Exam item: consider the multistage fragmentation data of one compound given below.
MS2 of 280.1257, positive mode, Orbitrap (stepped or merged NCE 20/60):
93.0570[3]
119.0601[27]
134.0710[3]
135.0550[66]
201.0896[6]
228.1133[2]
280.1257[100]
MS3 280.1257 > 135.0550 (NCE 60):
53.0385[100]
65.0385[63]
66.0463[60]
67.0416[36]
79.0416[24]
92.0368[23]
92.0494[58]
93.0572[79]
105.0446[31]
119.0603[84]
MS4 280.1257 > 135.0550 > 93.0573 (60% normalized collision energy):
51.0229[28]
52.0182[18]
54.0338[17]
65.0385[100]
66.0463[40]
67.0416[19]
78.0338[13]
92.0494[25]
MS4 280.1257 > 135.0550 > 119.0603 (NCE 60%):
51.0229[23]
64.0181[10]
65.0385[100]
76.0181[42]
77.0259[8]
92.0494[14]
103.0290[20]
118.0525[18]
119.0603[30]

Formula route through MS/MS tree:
C14H16F2N3O+ -(C7H9F2N)-> C7H7N2O+ -(CNO)-> C6H7N+
C14H16F2N3O+ -(C7H9F2N)-> C7H7N2O+ -(O)-> C7H7N2+
ADDUCT	[M+H]+
FORMULA	C14H15F2N3O
SMILES	Cc1cncc(-c2noc(C3(C(F)F)CCCC3)n2)c1
